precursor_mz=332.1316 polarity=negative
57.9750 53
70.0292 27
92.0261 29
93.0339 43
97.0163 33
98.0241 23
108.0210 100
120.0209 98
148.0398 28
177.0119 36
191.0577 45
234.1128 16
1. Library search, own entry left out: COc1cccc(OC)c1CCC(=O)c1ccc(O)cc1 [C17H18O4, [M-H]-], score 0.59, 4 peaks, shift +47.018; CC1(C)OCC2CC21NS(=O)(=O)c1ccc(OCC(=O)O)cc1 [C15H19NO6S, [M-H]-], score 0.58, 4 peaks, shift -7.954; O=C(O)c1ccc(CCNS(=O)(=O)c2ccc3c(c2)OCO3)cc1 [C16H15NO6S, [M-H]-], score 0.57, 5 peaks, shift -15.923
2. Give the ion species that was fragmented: [M-H]-
3. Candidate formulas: C12H24N5O2PS (+0.1 ppm), C16H25F2NS2 (-2.3 ppm), C18H23NO3S (-3.0 ppm); 25 CHNOPSFCl formulas within 5 ppm
4. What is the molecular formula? C18H23NO3S
5. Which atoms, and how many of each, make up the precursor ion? C18H22NO3S-
6. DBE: 8
7. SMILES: CC(C)Oc1ccc(C(=O)NCC(C)(O)Cc2ccsc2)cc1
8. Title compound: N-{2-hydroxy-2-[(thiophen-3-yl)methyl]propyl}-4-(propan-2-yloxy)benzamide
9. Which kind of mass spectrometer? Orbitrap ID-X
10. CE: NCE 60%
